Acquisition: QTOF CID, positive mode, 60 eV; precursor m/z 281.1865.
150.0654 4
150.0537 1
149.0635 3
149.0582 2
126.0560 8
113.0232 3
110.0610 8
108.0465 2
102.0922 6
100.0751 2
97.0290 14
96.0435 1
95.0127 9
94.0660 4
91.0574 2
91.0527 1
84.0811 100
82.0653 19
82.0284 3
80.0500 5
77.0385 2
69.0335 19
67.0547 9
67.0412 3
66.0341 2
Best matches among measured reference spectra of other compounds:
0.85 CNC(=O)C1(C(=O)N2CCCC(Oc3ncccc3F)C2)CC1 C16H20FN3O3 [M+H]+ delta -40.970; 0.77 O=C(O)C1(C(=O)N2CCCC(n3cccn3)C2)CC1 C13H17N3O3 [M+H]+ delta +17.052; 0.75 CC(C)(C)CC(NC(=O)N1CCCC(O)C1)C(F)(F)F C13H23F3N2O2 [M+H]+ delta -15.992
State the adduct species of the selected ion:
[M+H]+
Q: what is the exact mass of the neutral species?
280.1787
Best-fit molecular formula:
C15H24N2O3
Which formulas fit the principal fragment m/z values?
84.0811 C5H10N+, 82.0653 C5H8N+, 69.0335 C4H5O+
Marker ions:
84.0811 = tetrahydropyridinium (piperidine type)
Q: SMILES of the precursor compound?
CNC(=O)C1(C(=O)N2CCCC(OCC3CC3)C2)CC1
So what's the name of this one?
1-[3-(cyclopropylmethoxy)piperidine-1-carbonyl]-N-methylcyclopropane-1-carboxamide
